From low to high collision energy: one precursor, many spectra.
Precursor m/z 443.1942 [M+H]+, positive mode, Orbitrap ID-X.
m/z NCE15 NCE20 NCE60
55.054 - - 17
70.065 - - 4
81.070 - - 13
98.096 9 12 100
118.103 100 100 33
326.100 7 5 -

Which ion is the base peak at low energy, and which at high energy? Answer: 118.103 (C6H13FN+) and 98.096 (C6H12N+), respectively.
1. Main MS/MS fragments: 118.103 C6H13FN+; 98.096 C6H12N+; 81.070 C6H9+; 55.054 C4H7+
2. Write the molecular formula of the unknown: C25H25F3N2O2
3. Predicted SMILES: CC1Cc2c([nH]c3ccccc23)C(c2c(F)cc(C=CC(=O)O)cc2F)N1CC(C)(C)F
